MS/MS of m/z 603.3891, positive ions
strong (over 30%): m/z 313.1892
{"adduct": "[2M+Na]+", "formula": "C17H26N2O2", "instrument": "Bruker timsTOF Pro 2", "collision_energy": "40 eV", "ccs": "245.6"}
